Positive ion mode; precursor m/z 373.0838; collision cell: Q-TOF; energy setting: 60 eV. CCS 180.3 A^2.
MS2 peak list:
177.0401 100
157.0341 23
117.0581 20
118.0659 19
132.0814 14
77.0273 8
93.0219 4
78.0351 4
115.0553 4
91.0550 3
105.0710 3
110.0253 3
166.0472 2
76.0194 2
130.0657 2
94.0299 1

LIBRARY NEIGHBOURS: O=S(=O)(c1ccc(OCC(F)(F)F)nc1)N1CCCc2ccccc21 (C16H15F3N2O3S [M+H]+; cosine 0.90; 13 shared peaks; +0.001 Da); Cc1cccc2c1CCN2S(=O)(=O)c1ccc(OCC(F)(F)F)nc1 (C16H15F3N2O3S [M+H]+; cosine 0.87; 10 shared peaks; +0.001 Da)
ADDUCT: [M+H]+
CANDIDATE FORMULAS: C16H13ClF4N4 (+0.1 ppm), C16H15F3N2O3S (+2.6 ppm), C10H17F5N2O5S (-3.5 ppm); 165 CHNOPSFCl formulas within 10 ppm
FORMULA: C16H15F3N2O3S
PRECURSOR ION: C16H16F3N2O3S+
GROUPS: aniline nitrogen; sulfonamide; benzene ring; pyridine; trifluoromethyl
SMILES: CC1CN(S(=O)(=O)c2ccc(OCC(F)(F)F)nc2)c2ccccc21
